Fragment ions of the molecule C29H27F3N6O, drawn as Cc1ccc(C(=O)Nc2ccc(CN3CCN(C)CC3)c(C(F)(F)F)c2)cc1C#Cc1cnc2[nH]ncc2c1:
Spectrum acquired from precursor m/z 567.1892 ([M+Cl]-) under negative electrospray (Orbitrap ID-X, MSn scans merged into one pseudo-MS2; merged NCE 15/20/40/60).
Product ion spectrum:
strong (>30%): 231.079 432.121 531.210 [C29H26F3N6O-]
medium (5-30%): 68.995 [CF3-] 112.985 180.026 200.032 232.088 [C15H10N3-] 234.066 263.069 [C15H10F3O-] 431.114
weak (<5%): 94.980
